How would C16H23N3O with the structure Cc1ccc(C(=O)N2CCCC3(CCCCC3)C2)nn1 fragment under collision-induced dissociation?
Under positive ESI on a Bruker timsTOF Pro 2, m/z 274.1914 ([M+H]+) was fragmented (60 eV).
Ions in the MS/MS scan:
strong (>30%): 65.039 [C5H5+] 67.054 [C5H7+] 77.039 [C6H5+] 79.054 [C6H7+] 81.070 [C6H9+] 93.045 [C5H5N2+] 95.086 [C7H11+] 121.040 [C6H5N2O+]
medium (5-30%): 66.034 [C4H4N+] 91.055 [C7H7+] 93.070 [C7H9+] 95.060 [C5H7N2+]
